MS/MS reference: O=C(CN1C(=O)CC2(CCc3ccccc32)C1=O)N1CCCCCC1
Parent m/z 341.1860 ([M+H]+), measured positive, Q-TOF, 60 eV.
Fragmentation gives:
129.070	999
128.063	555
157.065	302
143.086	206
100.113	161
127.055	155
115.055	42
141.071	36
98.097	24
Collision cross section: 179.4
